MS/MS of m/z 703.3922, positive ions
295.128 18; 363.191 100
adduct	[2M+Na]+
neutral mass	340.2012
formula	C18H24N6O
precursor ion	C36H48N12NaO2+
smiles	O=C(NCC1CCCN1c1cccnn1)c1ccnn1C1CCCC1
name	1-cyclopentyl-N-{[1-(pyridazin-3-yl)pyrrolidin-2-yl]methyl}-1H-pyrazole-5-carboxamide
instrument	Bruker timsTOF Pro 2
collision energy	60 eV
ccs	253.1
